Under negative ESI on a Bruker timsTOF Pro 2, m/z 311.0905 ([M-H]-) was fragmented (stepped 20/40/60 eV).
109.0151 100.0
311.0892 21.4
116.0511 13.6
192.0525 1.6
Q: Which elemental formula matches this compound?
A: C14H12N6O3
Q: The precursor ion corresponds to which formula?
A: C14H11N6O3-
Q: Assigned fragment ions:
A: 109.0151 C3HN4O-
Q: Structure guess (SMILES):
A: COC(=O)c1cc(C(=O)Nc2nnc[nH]2)n(-c2ccccc2)n1
